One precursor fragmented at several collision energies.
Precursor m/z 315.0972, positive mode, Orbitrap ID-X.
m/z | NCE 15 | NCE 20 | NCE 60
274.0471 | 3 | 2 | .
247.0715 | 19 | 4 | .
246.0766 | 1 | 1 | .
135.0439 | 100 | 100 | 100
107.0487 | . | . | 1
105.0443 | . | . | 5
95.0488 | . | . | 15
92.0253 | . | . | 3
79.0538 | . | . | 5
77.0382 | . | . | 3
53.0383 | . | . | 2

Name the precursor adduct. [M+H]+
Annotate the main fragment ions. 247.0715 C12H11N2O4+, 135.0439 C8H7O2+, 95.0488 C6H7O+
Determine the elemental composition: C16H14N2O5
SMILES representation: c1cccc(OC)c1C(=O)NN1C(=O)C2C3C=CC(O3)C2C1=O
Which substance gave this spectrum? N-(3,5-dioxo-10-oxa-4-azatricyclo[5.2.1.0~2,6~]dec-8-en-4-yl)-2-methoxybenzamide
